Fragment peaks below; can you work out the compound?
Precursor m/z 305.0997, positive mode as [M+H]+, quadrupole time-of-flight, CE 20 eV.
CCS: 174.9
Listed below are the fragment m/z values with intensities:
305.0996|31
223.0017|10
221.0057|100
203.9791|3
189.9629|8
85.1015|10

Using [M+H]+, the arithmetic 305.0997 - 1.0073 gives 304.0924 Da for M.
Elemental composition C12H20N2O3S2 (+2.9 ppm, RDBE 4), picked from 56 formulas within 10 ppm.
Main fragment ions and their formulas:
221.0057 C6H9N2O3S2+, loss of C6H12
203.9791 C6H6NO3S2+, loss of C6H15N
189.9629 C5H4NO3S2+, loss of C7H17N
85.1015 C6H13+, loss of C6H8N2O3S2
With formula C12H20N2O3S2, the structure that explains the spectrum is CNS(=O)(=O)c1csc(C(=O)NC(C)C(C)(C)C)c1.
